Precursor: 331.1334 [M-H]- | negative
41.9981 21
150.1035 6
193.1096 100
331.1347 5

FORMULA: C17H21ClN4O
FRAGMENTS: 193.1096 C9H13N4O-, 150.1035 C8H12N3-, 41.9981 CNO-
RDBE: 9
SMILES: CN1CCCC1c1cc(C(=O)NCCc2ccc(Cl)cc2)n[nH]1
INSTRUMENT: Orbitrap ID-X
COLLISION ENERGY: 30% (normalized)
